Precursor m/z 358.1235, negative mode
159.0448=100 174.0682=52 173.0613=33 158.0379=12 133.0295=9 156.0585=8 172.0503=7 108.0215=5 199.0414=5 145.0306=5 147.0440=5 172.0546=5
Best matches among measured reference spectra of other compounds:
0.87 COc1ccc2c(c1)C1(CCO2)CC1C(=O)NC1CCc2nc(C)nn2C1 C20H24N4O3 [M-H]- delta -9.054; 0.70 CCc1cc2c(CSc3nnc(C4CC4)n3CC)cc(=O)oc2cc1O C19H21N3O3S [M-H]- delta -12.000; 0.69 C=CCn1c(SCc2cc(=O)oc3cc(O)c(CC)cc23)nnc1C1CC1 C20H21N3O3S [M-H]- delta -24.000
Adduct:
[M-H]-
Q: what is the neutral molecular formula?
C18H21N3O3S
Major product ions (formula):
173.0613 C11H9O2-, 159.0448 C10H7O2-, 158.0379 C5H8N3OS-
Report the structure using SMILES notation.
COc1ccc2c(c1)C1(CCO2)CC1C(=O)NC(C)c1nnc(C)s1
Instrument:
Bruker timsTOF Pro 2
Energy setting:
60 eV
Collision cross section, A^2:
190.4
